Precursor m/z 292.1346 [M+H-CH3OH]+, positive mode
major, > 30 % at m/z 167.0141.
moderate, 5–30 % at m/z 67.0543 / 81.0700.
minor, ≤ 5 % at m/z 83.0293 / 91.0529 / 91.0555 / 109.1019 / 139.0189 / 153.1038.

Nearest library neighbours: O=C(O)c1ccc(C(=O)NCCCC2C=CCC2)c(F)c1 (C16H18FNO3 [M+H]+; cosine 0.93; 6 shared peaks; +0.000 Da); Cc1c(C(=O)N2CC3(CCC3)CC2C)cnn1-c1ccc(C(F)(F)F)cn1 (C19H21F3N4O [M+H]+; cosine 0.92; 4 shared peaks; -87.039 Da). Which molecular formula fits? C17H22FNO4. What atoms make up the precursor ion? C16H19FNO3+. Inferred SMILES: CCCC1(COC)CCCN1C(=O)c1ccc(C(=O)O)cc1F. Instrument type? Bruker timsTOF Pro 2. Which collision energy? 40 eV. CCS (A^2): 168.8.
